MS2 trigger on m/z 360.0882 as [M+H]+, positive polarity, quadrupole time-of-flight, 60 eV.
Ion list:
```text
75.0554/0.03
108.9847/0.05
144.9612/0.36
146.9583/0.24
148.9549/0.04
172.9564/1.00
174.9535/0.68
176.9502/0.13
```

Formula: C15H19Cl2N3O3
In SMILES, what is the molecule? N(C(=O)CNC(=O)CNC(=O)c1ccc(Cl)c(Cl)c1)C(C)(C)C
Exam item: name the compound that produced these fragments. N-tert-butyl-2-{2-[(3,4-dichlorophenyl)formamido]acetamido}acetamide
